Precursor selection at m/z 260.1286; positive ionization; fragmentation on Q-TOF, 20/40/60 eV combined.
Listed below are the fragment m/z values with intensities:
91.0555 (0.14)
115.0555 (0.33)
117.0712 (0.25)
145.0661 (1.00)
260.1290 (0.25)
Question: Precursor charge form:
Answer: [M+H]+
Question: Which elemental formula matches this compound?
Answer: C15H17NO3
Question: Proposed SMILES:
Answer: O=C(O)C1CCN(C(=O)c2ccc3c(c2)CCC3)C1
